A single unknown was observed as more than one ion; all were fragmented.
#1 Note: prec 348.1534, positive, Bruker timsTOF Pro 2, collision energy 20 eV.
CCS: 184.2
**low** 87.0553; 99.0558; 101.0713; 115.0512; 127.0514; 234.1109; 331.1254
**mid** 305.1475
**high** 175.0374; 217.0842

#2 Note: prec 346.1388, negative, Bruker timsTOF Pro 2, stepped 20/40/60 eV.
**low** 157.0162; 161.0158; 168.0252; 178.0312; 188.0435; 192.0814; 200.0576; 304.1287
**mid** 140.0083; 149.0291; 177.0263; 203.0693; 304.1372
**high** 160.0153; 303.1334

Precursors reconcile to 347.1461 from 348.1534 as [M+H]+; 347.1461 from 346.1388 as [M-H]-.
formula: C15H20F3N3O3
fragments: from the [M-H]- precursor, 303.1334 C14H18F3N2O2-; 203.0693 C10H10F3O-
smiles: c1cc(OC(C)C)cc(C(F)(F)F)c1CNC(=O)C(C)NC(N)=O
